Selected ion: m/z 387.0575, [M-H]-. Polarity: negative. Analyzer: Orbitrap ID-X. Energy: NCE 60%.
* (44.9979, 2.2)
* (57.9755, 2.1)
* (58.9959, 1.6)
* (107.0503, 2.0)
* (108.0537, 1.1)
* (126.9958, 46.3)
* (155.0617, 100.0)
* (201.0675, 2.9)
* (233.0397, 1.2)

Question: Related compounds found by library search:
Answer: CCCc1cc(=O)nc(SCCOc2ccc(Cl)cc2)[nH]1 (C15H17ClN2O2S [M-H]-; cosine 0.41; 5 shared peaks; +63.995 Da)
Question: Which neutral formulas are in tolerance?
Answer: C19H17ClN2O3S (-0.2 ppm), C10H18F5N2O4PS (+0.7 ppm), C12H23Cl2N4O2PS (-2.2 ppm), C14H20ClF3N2OS2 (-2.6 ppm); 109 CHNOPSFCl formulas within 5 ppm
Question: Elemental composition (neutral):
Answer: C19H17ClN2O3S
Question: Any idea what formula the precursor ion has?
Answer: C19H16ClN2O3S-
Question: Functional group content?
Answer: thioether; benzene ring; pyrimidine; aryl chloride
Question: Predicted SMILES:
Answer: O=c1[nH]c(SCCOc2ccc(Cl)cc2)nc(O)c1Cc1ccccc1
